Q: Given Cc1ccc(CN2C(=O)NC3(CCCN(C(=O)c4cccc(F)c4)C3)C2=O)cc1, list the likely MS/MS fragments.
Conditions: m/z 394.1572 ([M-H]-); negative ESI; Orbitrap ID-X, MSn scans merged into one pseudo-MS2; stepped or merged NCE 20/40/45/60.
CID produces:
[394.1553, 1.00];[243.1126, 0.09];[215.0816, 0.12];[202.0666, 0.57];[200.0508, 0.16];[199.0431, 0.06];[176.0509, 0.04];[152.0508, 0.04];[133.0329, 0.03];[123.0191, 0.03];[97.0039, 0.06];[95.0297, 0.14];[75.0237, 0.06];[44.9975, 0.08];[41.9980, 0.70]
